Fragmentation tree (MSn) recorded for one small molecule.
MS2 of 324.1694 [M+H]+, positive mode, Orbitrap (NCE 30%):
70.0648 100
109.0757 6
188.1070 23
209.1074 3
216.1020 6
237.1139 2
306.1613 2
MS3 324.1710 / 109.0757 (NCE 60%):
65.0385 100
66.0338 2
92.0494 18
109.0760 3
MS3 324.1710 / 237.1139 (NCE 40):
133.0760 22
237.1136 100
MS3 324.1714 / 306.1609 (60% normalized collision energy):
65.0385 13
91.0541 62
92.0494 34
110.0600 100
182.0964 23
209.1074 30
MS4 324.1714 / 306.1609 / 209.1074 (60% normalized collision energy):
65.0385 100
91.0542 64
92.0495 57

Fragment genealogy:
C19H22N3O2+, minus C13H13NO2 gives C6H9N2+
C19H22N3O2+, minus H2O gives C19H20N3O+
{"formula": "C19H21N3O2", "smiles": "Cc1cccc(NC(=O)C2CCCN2C(=O)Cc2ccccc2)n1"}
